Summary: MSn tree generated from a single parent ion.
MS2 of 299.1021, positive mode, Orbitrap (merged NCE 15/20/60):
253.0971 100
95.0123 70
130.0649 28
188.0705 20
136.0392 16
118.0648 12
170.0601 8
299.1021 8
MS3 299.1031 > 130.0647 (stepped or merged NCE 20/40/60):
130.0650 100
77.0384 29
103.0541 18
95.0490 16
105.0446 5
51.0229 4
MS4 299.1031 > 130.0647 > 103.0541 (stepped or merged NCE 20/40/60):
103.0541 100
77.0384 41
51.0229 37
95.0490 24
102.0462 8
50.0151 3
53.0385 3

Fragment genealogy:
C16H15N2O4+ -(C7H7NO4)-> C9H8N+ -(CHN)-> C8H7+
1. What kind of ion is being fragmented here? [M+H]+
2. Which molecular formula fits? C16H14N2O4
3. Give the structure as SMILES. O=C(NC(Cc1c[nH]c2ccccc12)C(=O)O)c1ccco1
4. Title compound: 2-[(Furan-2-carbonyl)-amino]-3-(1H-indol-3-yl)-propionic acid
